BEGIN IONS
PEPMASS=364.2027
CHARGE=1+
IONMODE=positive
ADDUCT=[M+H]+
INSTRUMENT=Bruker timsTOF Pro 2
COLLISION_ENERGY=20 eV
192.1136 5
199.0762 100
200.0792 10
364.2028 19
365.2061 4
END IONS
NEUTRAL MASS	363.1947
FORMULA	C22H25N3O2
FRAGMENTS	199.0762 C13H11O2+; 192.1136 C10H14N3O+
GROUPS	amide; benzene ring; piperidine; furan; pyrazole
SMILES	Cc1cnn(C2CCCN(C(=O)c3c(-c4ccccc4)oc(C)c3C)C2)c1
